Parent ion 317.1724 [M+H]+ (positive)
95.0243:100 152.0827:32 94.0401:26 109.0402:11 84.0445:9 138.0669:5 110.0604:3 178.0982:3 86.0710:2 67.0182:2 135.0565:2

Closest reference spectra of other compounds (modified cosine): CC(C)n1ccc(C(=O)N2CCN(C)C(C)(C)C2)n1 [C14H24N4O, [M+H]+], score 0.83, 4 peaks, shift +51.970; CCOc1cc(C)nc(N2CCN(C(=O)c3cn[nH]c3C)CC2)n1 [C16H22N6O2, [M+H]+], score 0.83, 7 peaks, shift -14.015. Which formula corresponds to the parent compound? C15H20N6O2. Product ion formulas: 152.0827 C7H10N3O+; 109.0402 C5H5N2O+; 95.0243 C4H3N2O+; 94.0401 C4H4N3+; 84.0445 C4H6NO+. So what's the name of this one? 4-ethoxy-6-methyl-2-[4-(1H-pyrazole-3-carbonyl)piperazin-1-yl]pyrimidine. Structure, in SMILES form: O(CC)c1cc(C)nc(N2CCN(C(=O)c3cc[nH]n3)CC2)n1. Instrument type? Bruker timsTOF Pro 2. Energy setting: 60 eV. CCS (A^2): 174.2.
